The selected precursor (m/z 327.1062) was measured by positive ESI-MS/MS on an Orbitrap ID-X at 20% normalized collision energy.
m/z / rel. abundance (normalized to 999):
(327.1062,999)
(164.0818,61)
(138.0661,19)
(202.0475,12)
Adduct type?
[M+H]+
Empirical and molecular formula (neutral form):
C14H13F3N4O2
Resolved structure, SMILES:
COc1ccnc(N2CC(Oc3ccnc(C(F)(F)F)c3)C2)n1
